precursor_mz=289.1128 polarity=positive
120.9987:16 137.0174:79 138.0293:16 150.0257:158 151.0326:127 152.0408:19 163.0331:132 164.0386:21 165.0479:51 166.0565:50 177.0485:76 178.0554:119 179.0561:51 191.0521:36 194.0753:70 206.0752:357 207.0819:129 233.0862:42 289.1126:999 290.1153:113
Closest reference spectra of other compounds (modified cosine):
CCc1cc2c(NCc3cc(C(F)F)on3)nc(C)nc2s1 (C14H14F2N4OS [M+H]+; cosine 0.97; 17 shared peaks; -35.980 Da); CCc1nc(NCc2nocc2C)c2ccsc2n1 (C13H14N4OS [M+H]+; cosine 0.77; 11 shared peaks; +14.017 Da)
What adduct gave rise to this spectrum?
[M+H]+
Which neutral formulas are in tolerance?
C11H23ClFO3P (-0.7 ppm), C6H18ClFN8S (+2.6 ppm), C14H16N4OS (+3.6 ppm); 36 CHNOPSFCl formulas within 10 ppm
Elemental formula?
C14H16N4OS
Assign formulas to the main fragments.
206.0752 C10H12N3S+; 163.0331 C8H7N2S+; 150.0257 C7H6N2S+
Any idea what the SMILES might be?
Cc1nc(NCc2nocc2C)c2cc(CC)sc2n1
Which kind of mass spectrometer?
Bruker timsTOF Pro 2
Collision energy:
stepped 20/40/60 eV
Collision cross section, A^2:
170.4
